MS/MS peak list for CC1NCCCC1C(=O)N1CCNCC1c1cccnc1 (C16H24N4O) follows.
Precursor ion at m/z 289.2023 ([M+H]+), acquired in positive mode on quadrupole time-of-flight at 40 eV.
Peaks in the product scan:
big peaks | 246.1606, 164.1187, 147.0921, 126.0918, 98.0970
mid-size peaks | 132.0687, 130.0657, 121.0763, 120.0812, 118.0660, 106.0657, 82.0661
Collision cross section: 170.2
